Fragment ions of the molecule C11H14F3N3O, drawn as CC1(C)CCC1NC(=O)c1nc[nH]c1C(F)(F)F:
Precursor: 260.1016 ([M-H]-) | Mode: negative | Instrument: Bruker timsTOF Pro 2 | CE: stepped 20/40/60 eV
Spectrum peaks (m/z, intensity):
Strong, > 30 %: 138.011 / 260.102
Medium, 5–30 %: 135.017 / 164.026 / 184.033 / 204.039 / 220.089 / 240.096
Weak, ≤ 5 %: 87.999 / 110.999 / 165.034 / 200.082
